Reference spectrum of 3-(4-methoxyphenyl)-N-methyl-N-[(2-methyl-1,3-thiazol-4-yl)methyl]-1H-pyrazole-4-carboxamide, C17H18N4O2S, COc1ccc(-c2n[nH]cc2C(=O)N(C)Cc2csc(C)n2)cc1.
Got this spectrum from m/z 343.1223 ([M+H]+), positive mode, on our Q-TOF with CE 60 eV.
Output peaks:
(77.039,106) (C6H5+),(112.022,563) (C5H6NS+),(145.066,100),(146.061,999),(158.048,780) (C9H6N2O+),(174.056,726),(186.043,445) (C10H6N2O2+),(201.066,565) (C11H9N2O2+)
